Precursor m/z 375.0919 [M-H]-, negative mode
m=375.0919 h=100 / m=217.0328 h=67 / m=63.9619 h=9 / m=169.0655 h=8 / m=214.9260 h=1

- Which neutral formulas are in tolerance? C19H18ClFN2O3 (+0.5 ppm), C20H16N4O2S (-0.6 ppm), C15H22ClF4O2P (+2.6 ppm); 71 CHNOPSFCl formulas within 5 ppm
- What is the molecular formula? C20H16N4O2S
- Output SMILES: c1cncc(-c2cc(NS(=O)(=O)c3cccc(-c4ccccc4)c3)n[nH]2)c1
- MS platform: Orbitrap ID-X
- CE: merged NCE 20/45/60
